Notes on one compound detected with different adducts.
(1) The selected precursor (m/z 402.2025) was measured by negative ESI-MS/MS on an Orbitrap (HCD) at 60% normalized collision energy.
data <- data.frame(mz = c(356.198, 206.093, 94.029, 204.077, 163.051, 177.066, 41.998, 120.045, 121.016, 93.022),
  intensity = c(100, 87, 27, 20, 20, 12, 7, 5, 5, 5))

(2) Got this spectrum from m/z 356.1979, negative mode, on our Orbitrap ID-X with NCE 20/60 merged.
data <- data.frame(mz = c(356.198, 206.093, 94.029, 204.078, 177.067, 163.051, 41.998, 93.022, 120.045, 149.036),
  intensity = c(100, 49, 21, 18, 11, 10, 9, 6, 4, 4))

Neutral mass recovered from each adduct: 357.2043 from 402.2025 as [M+HCOO]-; 357.2052 from 356.1979 as [M-H]-.
Based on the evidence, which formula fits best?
C20H27N3O3
Determine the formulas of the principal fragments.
from the [M-H]- precursor, 206.093 C10H12N3O2-, 204.078 C10H10N3O2-, 177.067 C9H9N2O2-, 163.051 C8H7N2O2-, 94.029 C5H4NO-
SMILES:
O=C(c1ccc(=O)[nH]c1)N1CCN(C(=O)C2CC2C2CCCCC2)CC1
